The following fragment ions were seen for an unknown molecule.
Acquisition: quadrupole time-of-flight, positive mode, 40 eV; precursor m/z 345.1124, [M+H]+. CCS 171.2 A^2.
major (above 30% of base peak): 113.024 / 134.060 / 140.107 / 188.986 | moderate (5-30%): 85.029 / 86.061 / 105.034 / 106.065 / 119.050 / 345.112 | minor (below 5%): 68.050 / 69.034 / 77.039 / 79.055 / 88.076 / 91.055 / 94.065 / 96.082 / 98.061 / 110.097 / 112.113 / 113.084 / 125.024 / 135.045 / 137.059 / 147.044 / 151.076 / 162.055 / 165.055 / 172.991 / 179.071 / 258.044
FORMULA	C14H20N2O6S
SMILES	COC(=O)c1ccc(S(=O)(=O)NC2CC(N3CCOCC3)C2)o1
